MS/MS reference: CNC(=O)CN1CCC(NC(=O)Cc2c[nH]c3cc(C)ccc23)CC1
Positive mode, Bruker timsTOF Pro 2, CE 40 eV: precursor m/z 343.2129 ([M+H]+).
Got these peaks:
70.066 / 0.16 = C4H8N+
84.081 / 0.06 = C5H10N+
96.081 / 0.40 = C6H10N+
101.071 / 0.12 = C4H9N2O+
113.108 / 0.09 = C6H13N2+
124.076 / 0.05 = C7H10NO+
139.087 / 0.03 = C7H11N2O+
144.081 / 1.00 = C10H10N+
155.118 / 0.17 = C8H15N2O+
172.076 / 0.05 = C11H10NO+
172.145 / 0.05 = C8H18N3O+
241.134 / 0.09 = C15H17N2O+
255.150 / 0.03 = C16H19N2O+
284.178 / 0.03 = C17H22N3O+
CCS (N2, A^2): 189.5
